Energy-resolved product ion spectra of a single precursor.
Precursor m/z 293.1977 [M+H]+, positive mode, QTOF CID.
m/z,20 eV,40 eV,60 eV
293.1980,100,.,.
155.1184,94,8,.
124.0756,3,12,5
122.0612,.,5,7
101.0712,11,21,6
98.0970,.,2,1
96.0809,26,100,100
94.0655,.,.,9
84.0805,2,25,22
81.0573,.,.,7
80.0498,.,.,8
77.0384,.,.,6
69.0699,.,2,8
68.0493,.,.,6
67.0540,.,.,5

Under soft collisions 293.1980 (C15H25N4O2+) leads; under hard collisions 96.0809 (C6H10N+) leads.
- Assign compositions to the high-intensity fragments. 155.1184 C8H15N2O+, 124.0756 C7H10NO+, 101.0712 C4H9N2O+, 96.0809 C6H10N+, 84.0805 C5H10N+
- What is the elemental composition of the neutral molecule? C15H24N4O2
- Which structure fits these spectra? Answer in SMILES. CNC(=O)CN1CCC(NCc2cccc(OC)n2)CC1
